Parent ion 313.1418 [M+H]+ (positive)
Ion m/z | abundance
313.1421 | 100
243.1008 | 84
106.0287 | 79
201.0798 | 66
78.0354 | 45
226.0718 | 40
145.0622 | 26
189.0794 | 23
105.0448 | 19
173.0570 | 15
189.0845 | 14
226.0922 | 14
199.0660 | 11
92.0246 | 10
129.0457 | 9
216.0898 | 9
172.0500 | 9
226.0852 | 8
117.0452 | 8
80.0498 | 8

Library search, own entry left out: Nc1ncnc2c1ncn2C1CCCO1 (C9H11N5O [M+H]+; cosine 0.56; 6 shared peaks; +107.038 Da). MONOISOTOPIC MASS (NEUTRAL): 312.1335. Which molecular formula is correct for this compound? C15H16N6O2. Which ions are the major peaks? 243.1008 C11H11N6O+, 216.0898 C10H10N5O+, 201.0798 C10H9N4O+, 189.0794 C9H9N4O+, 106.0287 C6H4NO+, 105.0448 C6H5N2+, 92.0246 C4H2N3+, 78.0354 C5H4N+. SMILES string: n1c(Cn2cc(NC(=O)c3ccncc3)cn2)noc1CCC. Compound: N-{1-[(5-propyl-1,2,4-oxadiazol-3-yl)methyl]-1H-pyrazol-4-yl}pyridine-4-carboxamide. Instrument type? Bruker timsTOF Pro 2. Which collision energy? 20/40/60 eV combined. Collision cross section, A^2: 266.4.
